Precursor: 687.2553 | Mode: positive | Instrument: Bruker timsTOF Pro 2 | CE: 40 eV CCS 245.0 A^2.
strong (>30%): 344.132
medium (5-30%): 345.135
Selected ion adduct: [2M+H]+
Deduce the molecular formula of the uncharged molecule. C19H21NO3S
Deduce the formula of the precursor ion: C38H43N2O6S2+
Identify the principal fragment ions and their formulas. 344.132 C19H22NO3S+
